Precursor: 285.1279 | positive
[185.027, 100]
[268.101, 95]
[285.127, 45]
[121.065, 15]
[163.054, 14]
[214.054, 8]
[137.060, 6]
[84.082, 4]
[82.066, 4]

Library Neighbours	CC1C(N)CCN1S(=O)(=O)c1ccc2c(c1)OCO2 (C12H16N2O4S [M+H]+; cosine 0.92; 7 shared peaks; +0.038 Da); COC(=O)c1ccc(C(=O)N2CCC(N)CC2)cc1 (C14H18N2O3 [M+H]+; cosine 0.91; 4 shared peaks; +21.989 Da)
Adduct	[M+H]+
Formula	C13H20N2O3S
Smiles	COc1ccc(S(=O)(=O)N2CCCC2CN)c(C)c1
Instrument	Bruker timsTOF Pro 2
Collision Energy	20 eV
